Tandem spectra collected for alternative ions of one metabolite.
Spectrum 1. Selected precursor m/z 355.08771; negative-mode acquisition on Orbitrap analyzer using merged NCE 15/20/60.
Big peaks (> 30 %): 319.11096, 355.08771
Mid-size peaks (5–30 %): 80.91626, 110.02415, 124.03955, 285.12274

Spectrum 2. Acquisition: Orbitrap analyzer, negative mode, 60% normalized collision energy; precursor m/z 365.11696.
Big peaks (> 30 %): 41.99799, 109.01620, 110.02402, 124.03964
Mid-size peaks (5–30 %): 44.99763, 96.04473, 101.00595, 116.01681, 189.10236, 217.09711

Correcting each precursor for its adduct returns 320.1183 from 355.08771 as [M+Cl]-, 320.1188 from 365.11696 as [M+HCOO]-.
{"formula": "C16H20N2O3S", "fragments": "from the [M+HCOO]- precursor, 189.10236 C11H13N2O-, 124.03964 C6H6NO2-, 110.02402 C5H4NO2-, 109.01620 C5H3NO2-, 41.99799 CNO-", "smiles": "Cc1cc(C)c(NC(=O)CN2C(=O)CSC(C)C2=O)c(C)c1"}
